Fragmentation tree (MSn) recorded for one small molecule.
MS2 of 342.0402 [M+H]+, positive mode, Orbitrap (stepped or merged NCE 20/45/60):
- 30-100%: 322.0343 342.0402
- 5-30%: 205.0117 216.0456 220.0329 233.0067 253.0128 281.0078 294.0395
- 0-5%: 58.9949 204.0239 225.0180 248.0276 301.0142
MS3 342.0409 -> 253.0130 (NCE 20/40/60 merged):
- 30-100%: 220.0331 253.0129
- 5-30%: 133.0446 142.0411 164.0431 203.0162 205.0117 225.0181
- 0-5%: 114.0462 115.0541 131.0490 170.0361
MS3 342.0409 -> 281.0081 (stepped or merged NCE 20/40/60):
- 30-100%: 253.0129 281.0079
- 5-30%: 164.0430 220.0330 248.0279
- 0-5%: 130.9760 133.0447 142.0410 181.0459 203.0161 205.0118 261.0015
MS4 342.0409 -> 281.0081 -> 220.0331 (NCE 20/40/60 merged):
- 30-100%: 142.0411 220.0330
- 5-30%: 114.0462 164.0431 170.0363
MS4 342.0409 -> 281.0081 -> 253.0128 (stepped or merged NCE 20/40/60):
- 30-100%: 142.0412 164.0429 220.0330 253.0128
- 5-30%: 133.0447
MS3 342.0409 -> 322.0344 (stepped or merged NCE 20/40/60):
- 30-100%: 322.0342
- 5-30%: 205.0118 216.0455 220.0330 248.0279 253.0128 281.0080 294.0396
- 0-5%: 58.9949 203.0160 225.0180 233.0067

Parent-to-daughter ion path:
C15H11F3NO3S+ -(C2H4FN)-> C13H7F2O3S+ -(CO)-> C12H7F2O2S+
C15H11F3NO3S+ -(FH)-> C15H10F2NO3S+
Question: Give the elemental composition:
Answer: C15H10F3NO3S
Question: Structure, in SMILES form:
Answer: FC(F)(F)c1oc2cc(O)cc(C)c2c(=O)c1-c1csc(C)n1
